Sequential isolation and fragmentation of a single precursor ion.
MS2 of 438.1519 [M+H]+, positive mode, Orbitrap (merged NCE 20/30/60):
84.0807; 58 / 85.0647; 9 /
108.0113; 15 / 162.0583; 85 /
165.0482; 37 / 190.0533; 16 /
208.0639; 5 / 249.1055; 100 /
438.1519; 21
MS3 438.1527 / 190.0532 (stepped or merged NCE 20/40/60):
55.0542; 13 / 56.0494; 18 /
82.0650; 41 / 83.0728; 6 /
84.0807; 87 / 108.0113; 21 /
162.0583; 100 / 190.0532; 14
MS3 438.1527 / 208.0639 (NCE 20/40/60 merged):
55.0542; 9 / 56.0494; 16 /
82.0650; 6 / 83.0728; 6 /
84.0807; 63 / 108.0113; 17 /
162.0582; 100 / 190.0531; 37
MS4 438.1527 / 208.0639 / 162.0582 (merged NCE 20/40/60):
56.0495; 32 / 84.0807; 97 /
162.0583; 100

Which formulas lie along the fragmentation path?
C20H28N3O4S2+, minus C13H16N2OS gives C7H12NO3S+
{"formula": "C20H27N3O4S2", "smiles": "c12cccc(C)c1nc(N(CC1CCCO1)C(=O)C1CCN(S(C)(=O)=O)CC1)s2"}
